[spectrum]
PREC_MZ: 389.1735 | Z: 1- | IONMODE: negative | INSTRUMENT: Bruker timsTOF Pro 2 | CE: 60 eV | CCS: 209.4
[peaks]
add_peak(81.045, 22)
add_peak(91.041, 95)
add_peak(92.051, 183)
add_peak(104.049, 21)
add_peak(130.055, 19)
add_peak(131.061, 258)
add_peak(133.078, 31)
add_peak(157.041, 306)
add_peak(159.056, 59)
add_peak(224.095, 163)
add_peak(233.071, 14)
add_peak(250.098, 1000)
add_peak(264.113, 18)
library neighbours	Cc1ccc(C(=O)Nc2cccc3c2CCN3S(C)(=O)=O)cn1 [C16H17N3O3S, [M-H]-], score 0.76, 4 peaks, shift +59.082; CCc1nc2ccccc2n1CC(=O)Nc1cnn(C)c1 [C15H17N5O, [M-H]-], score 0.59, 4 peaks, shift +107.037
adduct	[M-H]-
formula	C21H22N6O2
fragments	250.098 C15H12N3O-; 157.041 C9H5N2O-; 131.061 C8H7N2-; 92.051 C6H6N-; 91.041 C6H5N-
smiles	C(N)(=O)N1CCc2ccc(NC(=O)c3ccc(NCc4nccn4C)cc3)cc21
